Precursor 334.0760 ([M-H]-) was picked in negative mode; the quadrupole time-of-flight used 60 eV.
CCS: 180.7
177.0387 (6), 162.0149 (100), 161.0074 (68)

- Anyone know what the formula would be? C16H17NO5S
- Give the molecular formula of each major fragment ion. 177.0387 C10H9OS-, 162.0149 C9H6OS-, 161.0074 C9H5OS-
- Can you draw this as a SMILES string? COc1ccc2sc(C(=O)N3CCOC(C(=O)O)C3)c(C)c2c1
